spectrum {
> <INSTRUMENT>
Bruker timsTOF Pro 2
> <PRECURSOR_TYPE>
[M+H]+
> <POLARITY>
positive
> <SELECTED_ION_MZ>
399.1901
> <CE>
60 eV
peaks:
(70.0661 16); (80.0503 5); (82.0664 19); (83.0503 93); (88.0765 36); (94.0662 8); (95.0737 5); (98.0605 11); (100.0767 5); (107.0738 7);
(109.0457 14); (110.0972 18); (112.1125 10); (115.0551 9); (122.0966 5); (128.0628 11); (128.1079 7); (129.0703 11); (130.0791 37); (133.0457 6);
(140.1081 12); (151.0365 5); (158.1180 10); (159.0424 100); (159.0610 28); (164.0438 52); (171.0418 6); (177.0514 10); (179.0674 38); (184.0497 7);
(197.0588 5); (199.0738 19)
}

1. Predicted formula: C20H25F3N2O3
2. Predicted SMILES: CC1CN(C(=O)NC2CC(c3cccc(C(F)(F)F)c3)C2)CC2(CCOC2)O1
